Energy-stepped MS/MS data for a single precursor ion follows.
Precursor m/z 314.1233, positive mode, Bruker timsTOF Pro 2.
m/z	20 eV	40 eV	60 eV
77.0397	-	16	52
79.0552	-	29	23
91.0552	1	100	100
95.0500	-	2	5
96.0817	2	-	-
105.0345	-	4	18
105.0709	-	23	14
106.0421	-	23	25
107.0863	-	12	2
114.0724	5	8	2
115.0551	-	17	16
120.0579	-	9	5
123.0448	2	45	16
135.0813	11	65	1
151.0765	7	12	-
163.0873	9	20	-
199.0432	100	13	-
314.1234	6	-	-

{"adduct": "[M+H]+", "fragments": "199.0432 C9H11O3S+", "formula": "C15H20FNO3S", "smiles": "S(=O)(=O)(c1ccc(OCC)c(C)c1)N1CC2C(CF)C2C1"}
